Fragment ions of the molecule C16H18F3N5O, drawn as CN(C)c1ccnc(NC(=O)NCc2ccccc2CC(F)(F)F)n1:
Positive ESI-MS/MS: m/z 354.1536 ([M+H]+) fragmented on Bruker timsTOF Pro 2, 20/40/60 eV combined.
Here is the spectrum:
5–30 %: [173.058 [C9H8F3+] 153.052 [C9H7F2+] 133.045 [C9H6F+] 122.072 [C6H8N3+] 93.045]
> 30 %: [354.154 [C16H19F3N5O+] 165.077 [C7H9N4O+] 139.098 [C6H11N4+]]
Ion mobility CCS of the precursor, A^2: 180.8
